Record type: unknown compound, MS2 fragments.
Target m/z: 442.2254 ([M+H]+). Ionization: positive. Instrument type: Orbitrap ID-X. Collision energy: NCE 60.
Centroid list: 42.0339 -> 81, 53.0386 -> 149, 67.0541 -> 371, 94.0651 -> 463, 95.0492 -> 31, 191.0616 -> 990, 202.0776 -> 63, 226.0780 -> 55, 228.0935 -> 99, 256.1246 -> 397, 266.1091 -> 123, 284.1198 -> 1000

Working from [M+H]+: M = 442.2254 - 1.0073 = 441.2181 Da.
formula_candidates=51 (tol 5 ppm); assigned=C23H28FN5O3; error=+1.1 ppm; rdbe=12
Explained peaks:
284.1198 C16H15FN3O+, loss of C7H14N2O2
256.1246 C15H15FN3+, loss of C8H14N2O3
94.0651 C6H8N+, loss of C17H21FN4O3
67.0541 C5H7+, loss of C18H22FN5O3
53.0386 C4H5+, loss of C19H24FN5O3
This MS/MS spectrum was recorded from CCOC(=O)N1CCN(C(=O)C2CCCN(c3ccc(-c4ccc(F)cc4)nn3)C2)CC1, which has the formula C23H28FN5O3.
